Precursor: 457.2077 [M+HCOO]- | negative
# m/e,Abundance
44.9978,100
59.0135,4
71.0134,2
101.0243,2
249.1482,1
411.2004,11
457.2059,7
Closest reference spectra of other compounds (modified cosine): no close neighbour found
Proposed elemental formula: C21H32O8
Which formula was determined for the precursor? C22H33O10-
Fragment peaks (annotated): 411.2004 C21H31O8-; 59.0135 C2H3O2-; 44.9978 CHO2-
Class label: Prenol lipids / Terpene lactones
Classify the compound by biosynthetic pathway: Terpenoids > Sesquiterpenoids > Germacrane sesquiterpenoids
Putative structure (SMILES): CC1=CCC(OC2OC(CO)C(O)C(O)C2O)C(C)=CC2OC(=O)C(C)C2CC1
Compound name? sonchuside A
Reported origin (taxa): Cichorium intybus, Cichorium endivia and 6 more
MS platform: Orbitrap ID-X
CE: merged NCE 20/30/60
